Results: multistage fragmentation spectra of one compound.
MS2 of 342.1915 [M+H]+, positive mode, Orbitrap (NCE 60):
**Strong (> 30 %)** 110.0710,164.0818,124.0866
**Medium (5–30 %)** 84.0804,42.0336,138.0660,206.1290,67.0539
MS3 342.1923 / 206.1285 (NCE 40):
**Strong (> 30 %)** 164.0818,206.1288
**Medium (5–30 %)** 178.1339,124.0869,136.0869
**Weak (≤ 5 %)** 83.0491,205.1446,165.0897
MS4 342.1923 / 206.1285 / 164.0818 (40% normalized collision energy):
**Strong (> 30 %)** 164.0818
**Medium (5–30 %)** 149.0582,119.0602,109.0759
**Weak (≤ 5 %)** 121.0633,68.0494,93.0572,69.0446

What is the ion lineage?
C18H24N5O2+, minus C7H8N2O gives C11H16N3O+, minus C3H6 gives C8H10N3O+
Formula: C18H23N5O2
Name: N3-methyl-N3-(1-methyl-1H-pyrazol-4-yl)-N1-phenylpiperidine-1,3-dicarboxamide
Smiles: CN(C(=O)C1CCCN(C(=O)Nc2ccccc2)C1)c1cnn(C)c1
